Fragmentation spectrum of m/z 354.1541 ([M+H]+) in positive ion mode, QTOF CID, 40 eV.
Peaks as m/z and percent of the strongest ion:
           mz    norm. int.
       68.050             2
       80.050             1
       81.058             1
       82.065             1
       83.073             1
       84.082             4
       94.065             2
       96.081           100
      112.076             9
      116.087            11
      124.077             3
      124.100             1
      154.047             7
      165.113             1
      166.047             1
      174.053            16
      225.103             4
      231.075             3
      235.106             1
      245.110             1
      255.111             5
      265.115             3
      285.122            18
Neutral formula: C16H18F3N5O
Structural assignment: O=C(CN1CCCC(n2ccnn2)C1)Nc1ccccc1C(F)(F)F
Compound: 2-[3-(1H-1,2,3-triazol-1-yl)piperidin-1-yl]-N-[2-(trifluoromethyl)phenyl]acetamide
